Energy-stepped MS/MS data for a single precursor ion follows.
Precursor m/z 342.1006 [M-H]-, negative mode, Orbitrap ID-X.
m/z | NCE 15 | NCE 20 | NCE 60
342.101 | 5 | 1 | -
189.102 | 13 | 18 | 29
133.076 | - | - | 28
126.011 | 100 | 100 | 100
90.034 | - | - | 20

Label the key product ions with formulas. 189.102 C11H13N2O-; 126.011 C6H5ClN-; 90.034 C6H4N-. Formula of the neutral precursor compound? C18H18ClN3O2. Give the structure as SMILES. O=C(Nc1cccc(N2CCCCC2=O)c1)Nc1ccccc1Cl.
